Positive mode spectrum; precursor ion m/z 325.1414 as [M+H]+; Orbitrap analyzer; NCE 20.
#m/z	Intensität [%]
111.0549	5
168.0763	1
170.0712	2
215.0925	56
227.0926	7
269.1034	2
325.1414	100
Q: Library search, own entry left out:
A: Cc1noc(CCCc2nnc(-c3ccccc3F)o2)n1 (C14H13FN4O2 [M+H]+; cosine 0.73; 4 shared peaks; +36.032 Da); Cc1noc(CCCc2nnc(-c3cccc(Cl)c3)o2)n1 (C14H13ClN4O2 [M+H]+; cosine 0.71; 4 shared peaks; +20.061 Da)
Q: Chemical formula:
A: C16H16N6O2
Q: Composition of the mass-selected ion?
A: C16H17N6O2+
Q: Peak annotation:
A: 227.0926 C12H11N4O+, 215.0925 C11H11N4O+, 111.0549 C5H7N2O+
Q: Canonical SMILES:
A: Cc1noc(CCN2CC(O)=C(c3nc4ccccc4[nH]3)C2=N)n1
